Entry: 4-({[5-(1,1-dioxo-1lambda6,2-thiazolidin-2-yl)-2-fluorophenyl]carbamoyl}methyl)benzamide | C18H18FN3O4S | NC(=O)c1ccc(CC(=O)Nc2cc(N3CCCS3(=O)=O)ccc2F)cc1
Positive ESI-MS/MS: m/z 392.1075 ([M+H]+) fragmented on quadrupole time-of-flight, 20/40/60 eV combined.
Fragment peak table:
strong (>30%): 375.0816 283.0889
medium (5-30%): 311.1194 165.0472 145.0293 139.0672 137.0518 119.0498 106.0655 91.0548
weak (<5%): 392.1093 255.0936 165.0833 145.0764 134.0607 117.0340 111.0483 110.0402 89.0393
Collision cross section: 179.3
